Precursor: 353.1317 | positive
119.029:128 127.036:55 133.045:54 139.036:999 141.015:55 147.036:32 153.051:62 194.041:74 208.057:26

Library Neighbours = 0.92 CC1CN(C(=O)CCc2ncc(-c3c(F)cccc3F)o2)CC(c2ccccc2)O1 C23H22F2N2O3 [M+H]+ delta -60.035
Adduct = [M+H]+
Formula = C17H18F2N2O4
Smiles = c1nc(CCC(=O)NCC2COCCO2)oc1-c1c(F)cccc1F
Instrument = Bruker timsTOF Pro 2
Collision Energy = 60 eV
Ccs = 186.6
